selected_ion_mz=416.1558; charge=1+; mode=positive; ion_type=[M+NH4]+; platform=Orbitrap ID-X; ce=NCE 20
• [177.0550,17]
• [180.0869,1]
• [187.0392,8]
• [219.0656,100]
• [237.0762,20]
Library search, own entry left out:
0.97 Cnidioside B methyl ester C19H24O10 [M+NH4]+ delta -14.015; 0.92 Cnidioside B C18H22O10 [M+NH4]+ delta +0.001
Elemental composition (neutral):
C18H22O10
Class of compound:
Carbohydrates and carbohydrate conjugates
Proper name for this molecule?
5-Benzofuranpropanoic acid, 4-(beta-D-glucopyranosyloxy)-6-methoxy-
Elucidated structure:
COc1cc2occc2c(OC2OC(CO)C(O)C(O)C2O)c1CCC(=O)O
